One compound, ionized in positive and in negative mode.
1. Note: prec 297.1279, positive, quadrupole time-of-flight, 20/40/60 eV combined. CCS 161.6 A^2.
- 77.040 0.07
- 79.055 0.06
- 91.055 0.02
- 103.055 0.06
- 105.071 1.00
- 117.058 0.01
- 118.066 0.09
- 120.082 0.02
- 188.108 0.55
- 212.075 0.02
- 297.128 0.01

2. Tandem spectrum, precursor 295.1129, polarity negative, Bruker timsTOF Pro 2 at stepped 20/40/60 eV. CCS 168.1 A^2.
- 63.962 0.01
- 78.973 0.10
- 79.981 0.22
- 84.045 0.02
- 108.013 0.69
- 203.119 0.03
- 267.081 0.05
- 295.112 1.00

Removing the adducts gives 296.1206 from 297.1279 as [M+H]+; 296.1202 from 295.1129 as [M-H]-.
{"formula": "C14H20N2O3S", "fragments": "from the [M+H]+ precursor, 188.108 C12H14NO+; 118.066 C8H8N+; 105.071 C8H9+; 79.055 C6H7+; 77.040 C6H5+", "smiles": "CCS(=O)(=O)NCc1ccccc1CN1CCCC1=O", "name": "N-({2-[(2-oxopyrrolidin-1-yl)methyl]phenyl}methyl)ethane-1-sulfonamide"}
